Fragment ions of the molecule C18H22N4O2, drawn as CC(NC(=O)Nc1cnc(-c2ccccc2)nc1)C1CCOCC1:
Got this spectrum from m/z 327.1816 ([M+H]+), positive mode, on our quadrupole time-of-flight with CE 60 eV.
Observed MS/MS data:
# BIG PEAKS, above 30% of base peak
198.067	145.076
# MID-SIZE PEAKS, 5-30%
104.050	172.088	120.019	116.050	171.056	93.008	143.061	170.072	118.066	128.050
